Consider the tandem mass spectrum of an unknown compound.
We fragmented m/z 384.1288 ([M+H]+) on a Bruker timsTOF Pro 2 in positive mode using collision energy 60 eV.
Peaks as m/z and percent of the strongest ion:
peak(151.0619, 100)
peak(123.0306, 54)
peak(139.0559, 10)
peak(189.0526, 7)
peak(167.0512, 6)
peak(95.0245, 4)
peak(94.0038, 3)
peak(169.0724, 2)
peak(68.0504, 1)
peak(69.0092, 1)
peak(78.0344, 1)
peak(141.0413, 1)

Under [M+H]+, neutral M equals 384.1288 - 1.0073 = 383.1215 Da.
Only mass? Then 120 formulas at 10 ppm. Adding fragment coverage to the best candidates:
C13H17F4N5O4 -0.4 ppm, 100%
C12H18N9O4P -1.1 ppm, 100%
C13H18ClN9O3 -1.5 ppm, 100%
C16H16F3N5O3 +2.6 ppm, 100%
Fragment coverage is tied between C16H16F3N5O3 and C13H17F4N5O4; the assignment is C16H16F3N5O3 (+2.6 ppm, RDBE 10).
What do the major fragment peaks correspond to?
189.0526 C9H8F3O+, loss of C7H9N5O2
151.0619 C6H7N4O+, loss of C10H10F3NO2
123.0306 C4H3N4O+, loss of C12H14F3NO2
Bond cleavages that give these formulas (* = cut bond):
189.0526 *C(=O)c1ccc(C(*)C(F)(F)F)cc1
151.0619 *C(=O)c1nc2n(n1)CCCN2
This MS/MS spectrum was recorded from COC(=O)c1ccc(C(NC(=O)c2nc3n(n2)CCCN3)C(F)(F)F)cc1, which has the formula C16H16F3N5O3.
